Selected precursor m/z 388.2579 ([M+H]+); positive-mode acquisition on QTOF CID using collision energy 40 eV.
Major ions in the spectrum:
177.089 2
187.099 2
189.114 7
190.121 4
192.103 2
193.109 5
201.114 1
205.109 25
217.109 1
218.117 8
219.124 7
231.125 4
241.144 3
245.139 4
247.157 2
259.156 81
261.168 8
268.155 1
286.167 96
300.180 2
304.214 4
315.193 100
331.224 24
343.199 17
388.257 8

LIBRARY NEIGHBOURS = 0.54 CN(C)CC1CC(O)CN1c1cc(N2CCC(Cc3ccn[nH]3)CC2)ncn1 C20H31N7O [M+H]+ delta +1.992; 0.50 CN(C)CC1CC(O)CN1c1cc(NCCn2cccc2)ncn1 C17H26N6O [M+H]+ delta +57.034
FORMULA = C18H29N9O
PRECURSOR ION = C18H30N9O+
RDBE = 9
SMILES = CN(C)CC1CC(O)CN1c1cc(N2CCC(c3nnnn3C)CC2)ncn1
